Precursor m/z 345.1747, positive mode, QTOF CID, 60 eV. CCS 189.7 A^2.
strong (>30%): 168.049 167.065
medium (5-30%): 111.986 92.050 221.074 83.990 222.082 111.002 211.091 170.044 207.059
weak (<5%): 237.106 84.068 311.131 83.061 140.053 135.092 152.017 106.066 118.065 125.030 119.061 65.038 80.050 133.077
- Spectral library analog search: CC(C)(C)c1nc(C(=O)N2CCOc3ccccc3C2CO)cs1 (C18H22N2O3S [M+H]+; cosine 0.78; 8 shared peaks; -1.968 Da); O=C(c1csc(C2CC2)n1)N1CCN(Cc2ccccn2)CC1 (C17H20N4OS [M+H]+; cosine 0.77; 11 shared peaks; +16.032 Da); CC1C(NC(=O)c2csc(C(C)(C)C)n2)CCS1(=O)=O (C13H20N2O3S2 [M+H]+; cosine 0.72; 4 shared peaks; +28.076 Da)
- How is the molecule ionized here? [M+H]+
- Formula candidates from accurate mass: C18H24N4OS (+1.0 ppm), C15H22F6N2 (-3.8 ppm), C9H25ClN8O4 (-3.8 ppm), C14H30ClFN2O2S (-7.6 ppm), C18H29FOS2 (+8.8 ppm); 50 CHNOPSFCl formulas within 10 ppm
- What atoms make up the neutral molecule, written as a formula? C18H24N4OS
- Key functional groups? amide; tertiary amine; pyridine; piperazine; thiazole
- State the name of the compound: 1-(2-tert-butyl-1,3-thiazole-4-carbonyl)-4-[(pyridin-2-yl)methyl]piperazine
- Annotated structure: c1sc(C(C)(C)C)nc1C(=O)N1CCN(Cc2ccccn2)CC1
